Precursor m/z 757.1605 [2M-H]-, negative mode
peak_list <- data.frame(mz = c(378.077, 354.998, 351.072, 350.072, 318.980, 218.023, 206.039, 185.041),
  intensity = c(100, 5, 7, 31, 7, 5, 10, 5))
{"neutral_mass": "379.0851", "formula": "C17H13N7O2S", "rdbe": "15", "instrument": "Bruker timsTOF Pro 2", "collision_energy": "stepped 20/40/60 eV", "ccs": "266.1"}
